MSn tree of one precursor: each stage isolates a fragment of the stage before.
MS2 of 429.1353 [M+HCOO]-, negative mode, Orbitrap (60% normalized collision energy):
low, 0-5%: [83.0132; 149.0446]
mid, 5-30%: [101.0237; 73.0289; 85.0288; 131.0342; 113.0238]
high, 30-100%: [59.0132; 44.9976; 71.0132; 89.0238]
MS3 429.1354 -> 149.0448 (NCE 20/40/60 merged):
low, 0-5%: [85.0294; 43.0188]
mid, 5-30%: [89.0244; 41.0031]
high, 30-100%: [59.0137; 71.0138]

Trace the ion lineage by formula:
C14H25N2O13- -(C9H16N2O8)-> C5H9O5-
Question: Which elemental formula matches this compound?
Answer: C13H24N2O11
Question: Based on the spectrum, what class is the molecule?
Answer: Organooxygen compounds
Question: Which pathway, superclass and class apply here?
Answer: Alkaloids; Pseudoalkaloids; Azo and Azoxy alkaloids
Question: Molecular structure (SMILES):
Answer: C(OC1OCC(O)C(O)C1O)C1OC(OCN=[N+](C)[O-])C(O)C(O)C1O
Question: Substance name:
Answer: Macrozamin
